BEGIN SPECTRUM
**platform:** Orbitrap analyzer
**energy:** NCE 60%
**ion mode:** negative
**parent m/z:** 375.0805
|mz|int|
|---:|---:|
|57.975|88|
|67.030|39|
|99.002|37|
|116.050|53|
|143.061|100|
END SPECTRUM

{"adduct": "[M+Cl]-", "formula": "C16H16N6OS", "fragments": "99.002 C3H3N2S-; 67.030 C3H3N2-", "smiles": "n1nc(N2CC(NC(=O)c3cccc(-n4cccn4)c3)C2)sc1C"}
